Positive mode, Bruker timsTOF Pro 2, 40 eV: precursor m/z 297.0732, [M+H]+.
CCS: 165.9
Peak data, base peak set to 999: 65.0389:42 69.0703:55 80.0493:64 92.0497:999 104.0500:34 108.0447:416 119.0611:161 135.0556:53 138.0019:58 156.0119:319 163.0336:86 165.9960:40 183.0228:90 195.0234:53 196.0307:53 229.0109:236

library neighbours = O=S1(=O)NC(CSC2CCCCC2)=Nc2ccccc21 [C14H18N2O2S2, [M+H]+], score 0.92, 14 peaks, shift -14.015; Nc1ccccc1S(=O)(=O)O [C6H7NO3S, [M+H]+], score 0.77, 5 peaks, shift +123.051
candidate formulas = C13H16N2O2S2 (+2.0 ppm), C10H9FN6O4 (-3.4 ppm), C11H13N4O4P (-5.1 ppm), C9H13F5O5 (-8.1 ppm); 58 CHNOPSFCl formulas within 10 ppm
formula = C13H16N2O2S2
precursor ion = C13H17N2O2S2+
groups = sulfonamide; thioether; benzene ring
name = 3-[(cyclopentylsulfanyl)methyl]-2H-1lambda6,2,4-benzothiadiazine-1,1-dione
smiles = O=S1(=O)NC(CSC2CCCC2)=Nc2ccccc21
